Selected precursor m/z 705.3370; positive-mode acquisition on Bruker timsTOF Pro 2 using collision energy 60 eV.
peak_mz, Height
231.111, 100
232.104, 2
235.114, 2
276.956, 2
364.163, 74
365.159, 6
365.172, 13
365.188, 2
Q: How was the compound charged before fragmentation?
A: [2M+Na]+
Q: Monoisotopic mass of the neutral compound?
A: 341.1739
Q: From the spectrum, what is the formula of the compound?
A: C19H23N3O3
Q: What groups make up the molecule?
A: amide, urea, benzene ring, piperidine, furan
Q: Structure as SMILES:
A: Cc1ccc(NC(=O)N2CCC(NC(=O)c3ccc(C)o3)CC2)cc1
